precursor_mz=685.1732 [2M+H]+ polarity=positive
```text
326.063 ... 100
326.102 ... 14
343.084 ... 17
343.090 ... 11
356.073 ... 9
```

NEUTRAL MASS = 342.0820
FORMULA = C13H18N4O3S2
PRECURSOR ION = C26H37N8O6S4+
RDBE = 7
INSTRUMENT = Bruker timsTOF Pro 2
COLLISION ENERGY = 40 eV
CCS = 235.7
